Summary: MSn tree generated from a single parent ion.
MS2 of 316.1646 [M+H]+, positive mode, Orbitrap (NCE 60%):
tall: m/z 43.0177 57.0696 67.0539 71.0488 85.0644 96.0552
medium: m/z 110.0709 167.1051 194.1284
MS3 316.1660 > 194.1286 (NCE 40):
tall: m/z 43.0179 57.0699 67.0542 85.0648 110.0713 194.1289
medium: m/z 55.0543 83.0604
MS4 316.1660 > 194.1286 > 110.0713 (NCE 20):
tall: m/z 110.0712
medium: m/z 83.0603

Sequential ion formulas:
C17H22N3O3+ -(C7H6O2)-> C10H16N3O+ -(C5H8O)-> C5H8N3+
Elemental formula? C17H21N3O3. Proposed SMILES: CC(Oc1ccccc1)C(=O)Nc1cnn(CC2CCCO2)c1.
